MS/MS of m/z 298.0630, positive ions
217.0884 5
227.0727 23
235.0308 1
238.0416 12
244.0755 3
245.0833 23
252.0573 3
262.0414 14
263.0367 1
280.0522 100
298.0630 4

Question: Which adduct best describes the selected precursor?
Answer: [M+H]+
Question: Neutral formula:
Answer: C17H12ClNO2
Question: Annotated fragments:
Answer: 280.0522 C17H11ClNO+; 245.0833 C17H11NO+; 238.0416 C15H9ClN+; 217.0884 C16H11N+
Question: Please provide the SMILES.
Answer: CC(=O)c1c(-c2ccccc2)c2cc(Cl)ccc2[nH]c1=O
Question: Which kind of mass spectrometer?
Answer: Orbitrap ID-X
Question: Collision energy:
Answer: NCE 45%
